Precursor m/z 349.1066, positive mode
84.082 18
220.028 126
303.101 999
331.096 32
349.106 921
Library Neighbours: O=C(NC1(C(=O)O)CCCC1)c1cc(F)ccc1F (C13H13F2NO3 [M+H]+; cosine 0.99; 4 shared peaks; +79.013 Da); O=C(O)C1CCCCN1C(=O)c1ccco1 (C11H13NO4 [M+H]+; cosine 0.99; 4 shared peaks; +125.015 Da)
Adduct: [M+H]+
Neutral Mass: 348.0989
Candidate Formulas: C16H17ClN4O3 (+1.2 ppm), C13H21Cl2F3N2O (+2.9 ppm), C11H25O8PS (-4.2 ppm), C9H19F3N6OS2 (-5.9 ppm), C11H19F3N2O5S (+7.6 ppm); 106 CHNOPSFCl formulas within 10 ppm
Formula: C16H17ClN4O3
Fragments: 331.096 C16H16ClN4O2+, 303.101 C15H16ClN4O+, 220.028 C10H7ClN3O+
Groups: carboxylic acid; amide; benzene ring; piperidine; aryl chloride
Smiles: Cc1nc(C(=O)N2CCCCC2C(=O)O)nn1-c1ccc(Cl)cc1
Instrument: Bruker timsTOF Pro 2
Collision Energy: 20 eV
Ccs: 183.1
